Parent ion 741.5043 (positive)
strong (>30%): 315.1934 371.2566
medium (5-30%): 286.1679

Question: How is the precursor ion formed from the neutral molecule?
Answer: [2M+H]+
Question: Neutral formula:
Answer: C20H30N6O
Question: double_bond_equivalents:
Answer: 9
Question: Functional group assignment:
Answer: amide; secondary amine; pyrrolidine; imidazole; pyrazole
Question: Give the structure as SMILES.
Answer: c1ncc(C2CNCC2CNC(=O)c2cc(C3CC3)n(C(C)(C)C)n2)n1C
Question: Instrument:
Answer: Bruker timsTOF Pro 2
Question: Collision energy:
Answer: 60 eV
Question: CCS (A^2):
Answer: 276.6
